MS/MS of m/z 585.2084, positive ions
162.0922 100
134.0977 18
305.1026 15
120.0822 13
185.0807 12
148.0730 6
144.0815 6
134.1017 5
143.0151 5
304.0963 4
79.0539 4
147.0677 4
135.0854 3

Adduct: [2M+Na]+
Formula: C14H19NO3S
Fragments: 162.0922 C10H12NO+; 143.0151 C6H7O2S+; 134.0977 C9H12N+; 120.0822 C8H10N+; 79.0539 C6H7+
Rdbe: 6
Smiles: Cc1cc(C)c2c(c1)N(S(=O)(=O)C1(C)CC1)CCO2
Name: 6,8-dimethyl-4-[(1-methylcyclopropyl)sulfonyl]-3,4-dihydro-2H-1,4-benzoxazine
Instrument: Bruker timsTOF Pro 2
Collision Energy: 60 eV
Ccs: 220.7
